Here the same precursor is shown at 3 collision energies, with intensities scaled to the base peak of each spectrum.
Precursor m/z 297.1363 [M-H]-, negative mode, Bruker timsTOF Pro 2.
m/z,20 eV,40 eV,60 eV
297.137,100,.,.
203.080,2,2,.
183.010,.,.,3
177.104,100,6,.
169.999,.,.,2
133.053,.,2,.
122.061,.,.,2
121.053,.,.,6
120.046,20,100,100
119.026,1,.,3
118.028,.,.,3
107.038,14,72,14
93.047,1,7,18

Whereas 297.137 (C16H17N4O2-) is the most intense fragment under gentle conditions, 120.046 (C7H6NO-) prevails under harsh ones.
- Fragmentation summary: 177.104 C10H13N2O-, 120.046 C7H6NO-, 93.047 C5H5N2-
- Elemental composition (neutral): C16H18N4O2
- Predicted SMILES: C1CN(C(=O)Nc2ccncc2)CCN1c1ccc(O)cc1
